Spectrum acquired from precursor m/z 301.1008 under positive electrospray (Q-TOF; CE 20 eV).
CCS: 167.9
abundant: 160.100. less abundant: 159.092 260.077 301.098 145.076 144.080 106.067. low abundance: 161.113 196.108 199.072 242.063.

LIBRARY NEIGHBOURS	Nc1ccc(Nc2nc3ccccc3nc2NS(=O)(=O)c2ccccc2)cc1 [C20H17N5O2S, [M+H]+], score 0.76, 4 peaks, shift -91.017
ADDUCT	[M+H]+
NEUTRAL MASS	300.0932
FORMULA	C16H16N2O2S
FRAGMENTS	160.100 C10H12N2+, 159.092 C10H11N2+, 145.076 C9H9N2+
SMILES	Cc1ccc(N(CCC#N)S(=O)(=O)c2ccccc2)cc1
